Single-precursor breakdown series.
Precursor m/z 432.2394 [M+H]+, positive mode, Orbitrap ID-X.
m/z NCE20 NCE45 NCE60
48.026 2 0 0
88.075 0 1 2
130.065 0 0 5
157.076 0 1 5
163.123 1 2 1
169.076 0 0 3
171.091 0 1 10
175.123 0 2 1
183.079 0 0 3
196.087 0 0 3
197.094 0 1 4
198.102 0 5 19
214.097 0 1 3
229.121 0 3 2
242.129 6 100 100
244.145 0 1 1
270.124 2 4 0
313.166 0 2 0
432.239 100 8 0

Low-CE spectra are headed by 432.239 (C25H30N5O2+); high-CE spectra are headed by 242.129 (C14H16N3O+).
FRAGMENTS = 242.129 C14H16N3O+, 198.102 C12H12N3+
FORMULA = C25H29N5O2
SMILES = O=C(Cn1cc(-c2ccccc2)c(N2CCOCC2)n1)N1CCN(c2ccccc2)CC1
